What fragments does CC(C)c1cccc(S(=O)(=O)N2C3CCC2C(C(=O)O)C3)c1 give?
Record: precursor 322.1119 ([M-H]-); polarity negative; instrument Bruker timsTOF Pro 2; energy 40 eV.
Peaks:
TALL (> 30 %): [224.075 [C11H14NO2S-] 198.060 [C9H12NO2S-]]
MEDIUM (5–30 %): [278.122 [C15H20NO2S-] 183.048 [C9H11O2S-] 160.044 [C6H10NO2S-] 160.113 322.111 [C16H20NO4S-] 134.098]
SHORT (≤ 5 %): [133.103 63.963 [O2S-]]
